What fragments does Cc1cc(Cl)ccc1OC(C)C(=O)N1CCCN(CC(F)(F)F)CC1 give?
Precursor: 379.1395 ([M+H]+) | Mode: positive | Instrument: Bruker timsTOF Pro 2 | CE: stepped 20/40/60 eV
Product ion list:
{96.082, 46} {105.071, 9} {124.038, 10} {125.016, 20} {140.069, 14} {141.011, 8} {142.091, 7} {145.071, 8} {150.053, 18} {152.069, 10} {164.069, 25} {165.077, 83} {169.042, 32} {180.088, 7} {181.095, 16} {183.111, 23} {209.127, 14} {237.121, 8} {379.140, 100}
